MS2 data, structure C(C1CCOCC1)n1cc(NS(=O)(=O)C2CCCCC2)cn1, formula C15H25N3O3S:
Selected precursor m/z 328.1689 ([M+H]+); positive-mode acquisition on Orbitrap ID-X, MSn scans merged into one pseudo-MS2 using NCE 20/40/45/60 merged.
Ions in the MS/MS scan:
328.1687,100
187.0978,10
182.1287,40
182.1088,8
180.1131,8
180.0931,8
161.0820,9
159.0665,7
122.0347,6
99.0802,56 = C6H11O+
97.0645,20 = C6H9O+
96.0554,7 = C4H6N3+
84.0553,8 = C3H6N3+
81.0696,14 = C6H9+
69.0696,19 = C5H9+
67.0540,8 = C5H7+
57.0333,6 = C3H5O+
55.0540,9 = C4H7+
43.0178,8 = C2H3O+
41.0386,14 = C3H5+
